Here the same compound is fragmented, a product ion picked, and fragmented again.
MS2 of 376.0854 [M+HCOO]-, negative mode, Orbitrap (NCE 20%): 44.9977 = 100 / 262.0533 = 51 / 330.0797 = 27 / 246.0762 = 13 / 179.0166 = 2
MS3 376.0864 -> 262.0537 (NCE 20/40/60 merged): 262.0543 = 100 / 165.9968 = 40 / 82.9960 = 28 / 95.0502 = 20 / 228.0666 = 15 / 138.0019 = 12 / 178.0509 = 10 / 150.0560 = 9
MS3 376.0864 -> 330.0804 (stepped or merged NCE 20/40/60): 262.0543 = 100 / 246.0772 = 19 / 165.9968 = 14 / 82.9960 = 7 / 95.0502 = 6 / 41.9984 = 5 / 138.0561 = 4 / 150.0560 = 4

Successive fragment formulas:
C18H18NO6S- -(C5H6O3)-> C13H12NO3S-
C18H18NO6S- -(CH2O2)-> C17H16NO4S-
Molecular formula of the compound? C17H17NO4S. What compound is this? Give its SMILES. Cc1cc(C(=O)NCC(O)(c2ccsc2)c2ccco2)c(C)o1.
